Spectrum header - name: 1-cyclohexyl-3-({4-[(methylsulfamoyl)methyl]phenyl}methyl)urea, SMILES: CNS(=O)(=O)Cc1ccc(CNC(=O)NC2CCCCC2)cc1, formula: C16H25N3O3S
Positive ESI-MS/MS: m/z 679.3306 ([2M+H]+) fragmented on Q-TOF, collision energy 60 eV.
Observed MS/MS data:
m=100.1137 i=0.16 / m=120.0818 i=1.00 / m=121.0657 i=0.07 / m=146.0602 i=0.08 / m=163.0879 i=0.16 / m=245.1656 i=0.64.
